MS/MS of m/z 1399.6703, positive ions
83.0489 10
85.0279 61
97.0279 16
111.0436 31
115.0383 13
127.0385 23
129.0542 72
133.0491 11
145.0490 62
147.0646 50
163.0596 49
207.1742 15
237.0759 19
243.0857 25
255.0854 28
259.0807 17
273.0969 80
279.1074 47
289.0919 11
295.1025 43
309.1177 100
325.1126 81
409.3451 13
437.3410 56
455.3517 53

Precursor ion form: [M+H]+
What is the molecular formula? C65H106O32
Interpreted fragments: 325.1126 C12H21O10+, 309.1177 C12H21O9+, 129.0542 C6H9O3+
Candidate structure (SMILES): CC1OC(OC2C(OC3CCC4(C)C(CCC5(C)C4CC=C4C6CC(C)(C)CCC6(C(=O)OC6OC(COC7OC(CO)C(O)C(O)C7O)C(O)C(O)C6O)CCC45C)C3(C)CO)OCC(O)C2O)C(O)C(OC2OC(CO)C(OC3OC(CO)C(O)C(O)C3O)C(O)C2O)C1O
What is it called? Macranthoidin B
MS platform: Orbitrap ID-X
Collision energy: NCE 20%
